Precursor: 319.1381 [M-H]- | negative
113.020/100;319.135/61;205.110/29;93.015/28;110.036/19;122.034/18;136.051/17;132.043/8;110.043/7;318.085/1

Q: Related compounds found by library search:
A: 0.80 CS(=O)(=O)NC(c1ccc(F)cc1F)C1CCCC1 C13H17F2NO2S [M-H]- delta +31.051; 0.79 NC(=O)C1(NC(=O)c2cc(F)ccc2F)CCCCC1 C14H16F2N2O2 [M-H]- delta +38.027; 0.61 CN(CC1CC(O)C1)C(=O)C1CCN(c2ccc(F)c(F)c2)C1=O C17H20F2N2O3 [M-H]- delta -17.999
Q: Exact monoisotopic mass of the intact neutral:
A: 320.1449
Q: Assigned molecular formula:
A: C16H18F2N4O
Q: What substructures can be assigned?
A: secondary amine; benzene ring; piperidine; aryl fluoride
Q: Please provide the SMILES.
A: O=c1[nH]ccnc1N1CCCC(NCc2cc(F)ccc2F)C1
Q: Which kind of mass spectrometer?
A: Bruker timsTOF Pro 2
Q: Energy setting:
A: 40 eV
Q: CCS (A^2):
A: 174.8
